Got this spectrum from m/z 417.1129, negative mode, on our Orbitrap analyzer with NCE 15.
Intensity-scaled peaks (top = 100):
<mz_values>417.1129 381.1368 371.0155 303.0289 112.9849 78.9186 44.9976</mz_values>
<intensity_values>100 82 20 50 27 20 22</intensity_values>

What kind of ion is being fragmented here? [M+Cl]-. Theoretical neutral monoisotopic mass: 382.1441. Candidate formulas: C11H25ClF2N4O6 (+1.1 ppm), C17H24Cl2N6 (-1.2 ppm), C20H19FN4O3 (-1.6 ppm), C13H25F3O9 (-4.1 ppm), C16H28Cl2F4O (-4.8 ppm); 58 CHNOPSFCl formulas within 5 ppm. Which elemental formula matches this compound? C20H19FN4O3. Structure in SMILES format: O=C(NCC(=O)N1CCC(c2noc3cc(F)ccc23)CC1)c1cccnc1.
